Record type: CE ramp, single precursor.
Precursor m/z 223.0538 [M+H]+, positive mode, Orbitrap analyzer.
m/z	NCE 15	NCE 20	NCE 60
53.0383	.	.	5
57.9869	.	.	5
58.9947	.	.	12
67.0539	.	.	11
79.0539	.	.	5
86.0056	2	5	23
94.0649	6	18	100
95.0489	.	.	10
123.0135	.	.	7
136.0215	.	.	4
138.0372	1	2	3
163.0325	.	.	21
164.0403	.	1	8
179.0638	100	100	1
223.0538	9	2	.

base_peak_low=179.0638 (C9H11N2S+); base_peak_high=94.0649 (C6H8N+)
Question: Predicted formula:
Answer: C10H10N2O2S
Question: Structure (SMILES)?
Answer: Cc1cc(C(=O)O)c(C)n1-c1nccs1
